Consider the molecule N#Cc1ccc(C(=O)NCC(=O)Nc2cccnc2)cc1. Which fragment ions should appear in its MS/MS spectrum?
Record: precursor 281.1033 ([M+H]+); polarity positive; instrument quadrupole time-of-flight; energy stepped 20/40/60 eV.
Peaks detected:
|| Product m/z || rel_int ||
|| 68.050 || 2.5 ||
|| 75.023 || 4.0 ||
|| 78.034 || 5.5 ||
|| 79.042 || 3.7 ||
|| 80.050 || 2.5 ||
|| 95.061 || 72.9 ||
|| 102.034 || 56.5 ||
|| 107.061 || 18.3 ||
|| 121.040 || 5.1 ||
|| 130.030 || 100.0 ||
|| 159.055 || 19.6 ||
|| 187.051 || 6.7 ||
|| 281.104 || 27.7 ||
Collision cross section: 175.6
